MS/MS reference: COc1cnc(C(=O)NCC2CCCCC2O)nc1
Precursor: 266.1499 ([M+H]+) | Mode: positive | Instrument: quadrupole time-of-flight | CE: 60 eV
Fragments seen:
strong (>30%): 82.0290 [C4H4NO+] 109.0403 [C5H5N2O+]
medium (5-30%): 67.0545 [C5H7+]
weak (<5%): 77.0384 91.0548 [C7H7+] 93.0711 [C7H9+] 95.0863 [C7H11+]
